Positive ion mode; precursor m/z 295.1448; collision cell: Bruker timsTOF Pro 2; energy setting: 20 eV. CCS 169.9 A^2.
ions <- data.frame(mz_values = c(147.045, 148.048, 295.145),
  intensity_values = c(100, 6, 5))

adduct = [M+H]+
candidate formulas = C10H20ClFN6O (+1.4 ppm), C18H18N2O2 (+2.4 ppm), C11H15FN8O (+7.6 ppm), C12H23ClN2O4 (+9.8 ppm); 25 CHNOPSFCl formulas within 10 ppm
formula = C18H18N2O2
groups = amide; benzene ring; pyridine
smiles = O=C(c1ccc2c(c1)CCO2)N(Cc1ccccn1)C1CC1
